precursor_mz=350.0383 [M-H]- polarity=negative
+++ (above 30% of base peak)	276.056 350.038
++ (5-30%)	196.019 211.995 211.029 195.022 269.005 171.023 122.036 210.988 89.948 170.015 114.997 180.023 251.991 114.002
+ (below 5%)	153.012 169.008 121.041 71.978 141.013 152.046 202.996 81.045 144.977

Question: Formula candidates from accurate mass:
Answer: C11H17Cl2F2NO5 (+1.1 ppm), C13H13N5O3S2 (-1.2 ppm), C9H16ClF2N3O5S (-3.3 ppm), C7H10ClF4N7O3 (-4.0 ppm), C10H20ClFNO5PS (-4.7 ppm); 123 CHNOPSFCl formulas within 10 ppm
Question: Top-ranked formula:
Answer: C13H13N5O3S2
Question: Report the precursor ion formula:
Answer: C13H12N5O3S2-
Question: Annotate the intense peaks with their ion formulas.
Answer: 251.991 C9H6N3O2S2-, 211.995 C7H6N3OS2-, 180.023 C7H6N3OS-, 171.023 C6H7N2O2S-
Question: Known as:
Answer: 2-[(5-{[(furan-2-yl)methyl]amino}-1,3,4-thiadiazol-2-yl)sulfanyl]-N-(3-methyl-1,2-oxazol-5-yl)acetamide
Question: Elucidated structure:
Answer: Cc1cc(NC(=O)CSc2nnc(NCc3ccco3)s2)on1
Question: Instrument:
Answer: Bruker timsTOF Pro 2
Question: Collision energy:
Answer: 20 eV
Question: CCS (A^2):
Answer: 252.3
